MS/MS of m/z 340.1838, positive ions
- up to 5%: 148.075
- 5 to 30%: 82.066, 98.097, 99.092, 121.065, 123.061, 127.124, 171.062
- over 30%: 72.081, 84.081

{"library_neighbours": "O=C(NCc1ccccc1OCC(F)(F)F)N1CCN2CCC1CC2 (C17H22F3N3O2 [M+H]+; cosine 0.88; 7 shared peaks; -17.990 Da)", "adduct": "[M+H]+", "neutral_mass": "339.1758", "formula": "C17H23F2N3O2", "fragments": "127.124 C7H15N2+; 123.061 C8H8F+; 84.081 C5H10N+; 82.066 C5H8N+; 72.081 C4H10N+", "smiles": "Cc1ccc(OC(F)F)c(CNC(=O)N2CCN3CCC2CC3)c1", "instrument": "Bruker timsTOF Pro 2", "collision_energy": "40 eV", "ccs": "180.9"}
